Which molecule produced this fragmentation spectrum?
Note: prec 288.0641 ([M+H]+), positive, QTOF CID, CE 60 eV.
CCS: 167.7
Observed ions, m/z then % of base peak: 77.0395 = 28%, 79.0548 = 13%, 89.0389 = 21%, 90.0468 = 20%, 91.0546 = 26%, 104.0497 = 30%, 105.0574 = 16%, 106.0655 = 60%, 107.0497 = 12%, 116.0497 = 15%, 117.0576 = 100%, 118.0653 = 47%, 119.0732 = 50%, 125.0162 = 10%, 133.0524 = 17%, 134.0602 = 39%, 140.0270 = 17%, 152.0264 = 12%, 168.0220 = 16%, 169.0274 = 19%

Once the [M+H]+ adduct is accounted for, M = 288.0641 - 1.0073 = 287.0568 Da.
formula_candidates=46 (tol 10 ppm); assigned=C12H14ClNO5; error=+2.7 ppm; rdbe=6
Which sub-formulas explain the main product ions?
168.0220 C8H7ClNO+, loss of C4H8O4
152.0264 C8H7ClN+, loss of C4H8O5
140.0270 C7H7ClN+, loss of C5H8O5
125.0162 C7H6Cl+, loss of C5H9NO5; chlorobenzyl
107.0497 C7H7O+, loss of C5H8ClNO4
77.0395 C6H5+, loss of C6H10ClNO5; phenyl
This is 2-[2-chloro-4-(2-methoxypropanamido)phenoxy]acetic acid (C12H14ClNO5): CC(OC)C(=O)Nc1ccc(OCC(=O)O)c(Cl)c1
